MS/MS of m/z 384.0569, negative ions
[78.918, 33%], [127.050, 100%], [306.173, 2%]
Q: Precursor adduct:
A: [M+HCOO]-
Q: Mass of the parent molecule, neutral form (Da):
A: 339.0582
Q: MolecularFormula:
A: C14H18BrN3O2
Q: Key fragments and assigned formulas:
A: 127.050 C5H7N2O2-; 78.918 Br-
Q: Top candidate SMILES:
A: CC(=O)NCCNC(=O)NC1CC1c1ccccc1Br
Q: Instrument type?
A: Bruker timsTOF Pro 2
Q: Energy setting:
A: 40 eV
Q: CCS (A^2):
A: 197.4
